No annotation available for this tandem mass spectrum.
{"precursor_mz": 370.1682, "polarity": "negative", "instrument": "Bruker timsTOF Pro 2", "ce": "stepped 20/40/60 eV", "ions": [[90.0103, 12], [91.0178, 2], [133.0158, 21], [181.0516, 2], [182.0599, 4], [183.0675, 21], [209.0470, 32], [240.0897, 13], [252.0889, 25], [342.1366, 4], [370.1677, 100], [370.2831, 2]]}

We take [M-H]-, so the intact neutral weighs 370.1682 + 1.0073 = 371.1755 Da.
54 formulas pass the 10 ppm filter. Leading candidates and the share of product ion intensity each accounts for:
C19H22FN5O2 -0.7 ppm, 95%
C14H23ClFN9 +1.6 ppm, 66%
C22H21N5O +2.3 ppm, 98%
C19H25N5OS -6.7 ppm, 95%
Looks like C22H21N5O is the answer: fragments fit, +2.3 ppm, RDBE 15.
Fragments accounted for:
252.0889 C13H10N5O-, loss of C9H10
240.0897 C12H10N5O-, loss of C10H10
209.0470 C11H5N4O-, loss of C11H15N
183.0675 C10H7N4-, loss of C12H13NO
133.0158 C5HN4O-, loss of C17H19N
Substructures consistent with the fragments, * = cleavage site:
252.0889 *CN(*)CC(=O)Nc1c(C#N)cnn1-c1ccccc1
240.0897 *N(*)CC(=O)Nc1c(C#N)cnn1-c1ccccc1
209.0470 *C(=O)Nc1c(C#N)cnn1-c1ccccc1
183.0675 *Nc1c(C#N)cnn1-c1ccccc1
Everything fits C1CC(Cc2ccccc2)N1CC(=O)Nc1c(C#N)cnn1-c1ccccc1, a C22H21N5O molecule.
